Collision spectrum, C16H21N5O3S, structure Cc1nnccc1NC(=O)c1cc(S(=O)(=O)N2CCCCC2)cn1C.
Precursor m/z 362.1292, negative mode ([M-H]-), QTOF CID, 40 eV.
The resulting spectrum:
134.036 16 C6H4N3O-
141.997 24 C5H4NO2S-
143.004 31
144.012 17 C5H6NO2S-
148.044 28 C5H10NO2S-
214.087 39
227.086 100 C10H15N2O2S-
362.131 44 C16H20N5O3S-
